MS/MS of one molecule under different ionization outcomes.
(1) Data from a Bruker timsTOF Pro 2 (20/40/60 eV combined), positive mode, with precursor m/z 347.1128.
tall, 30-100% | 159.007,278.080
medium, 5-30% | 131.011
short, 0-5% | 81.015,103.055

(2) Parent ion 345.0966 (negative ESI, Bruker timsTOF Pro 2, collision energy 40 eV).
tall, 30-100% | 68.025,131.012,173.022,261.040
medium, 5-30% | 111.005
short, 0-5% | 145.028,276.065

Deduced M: 346.1055 from 347.1128 as [M+H]+, 346.1039 from 345.0966 as [M-H]-.
Question: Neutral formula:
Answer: C17H13F3N4O
Question: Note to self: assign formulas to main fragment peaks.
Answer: from the [M+H]+ precursor, 278.080 C15H11F3NO+; 131.011 C6H2F3+
Question: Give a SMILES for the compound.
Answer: O=C(NC(Cn1cncn1)c1ccccc1)c1cc(F)c(F)c(F)c1
